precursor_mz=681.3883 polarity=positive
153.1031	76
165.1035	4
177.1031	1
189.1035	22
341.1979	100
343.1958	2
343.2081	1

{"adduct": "[2M+H]+", "neutral_mass": "340.1899", "formula": "C19H24N4O2", "fragments": "341.1979 C19H25N4O2+, 189.1035 C11H13N2O+, 153.1031 C8H13N2O+", "smiles": "c1ccc(N2CCC(NCC3CCOC3c3cnn(C)c3)C2=O)cc1", "name": "3-({[2-(1-methyl-1H-pyrazol-4-yl)oxolan-3-yl]methyl}amino)-1-phenylpyrrolidin-2-one", "instrument": "Bruker timsTOF Pro 2", "collision_energy": "20 eV", "ccs": "253.9"}
